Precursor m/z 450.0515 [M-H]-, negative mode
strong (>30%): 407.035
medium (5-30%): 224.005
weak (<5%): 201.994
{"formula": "C18H13ClF3N7S", "fragments": "224.005 C9H7ClN3S-", "rdbe": "14", "smiles": "Cn1c(SCc2nnnn2-c2ccc(C(F)(F)F)cc2)nnc1-c1ccccc1Cl", "instrument": "Orbitrap ID-X", "collision_energy": "20% (normalized)"}
